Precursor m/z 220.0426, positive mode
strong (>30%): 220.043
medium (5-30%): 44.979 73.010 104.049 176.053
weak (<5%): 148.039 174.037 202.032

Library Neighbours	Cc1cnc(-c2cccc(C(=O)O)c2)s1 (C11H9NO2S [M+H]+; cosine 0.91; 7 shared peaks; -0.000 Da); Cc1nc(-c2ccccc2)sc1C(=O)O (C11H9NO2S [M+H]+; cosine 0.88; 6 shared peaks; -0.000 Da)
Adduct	[M+H]+
Neutral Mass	219.0354
Formula	C11H9NO2S
Precursor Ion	C11H10NO2S+
Fragments	176.053 C10H10NS+
Neutral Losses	CO2 (carbon dioxide) to 176.053
Rdbe	8
Smiles	Cc1csc(-c2ccc(C(=O)O)cc2)n1
Instrument	Orbitrap ID-X
Collision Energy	stepped or merged NCE 20/45/60
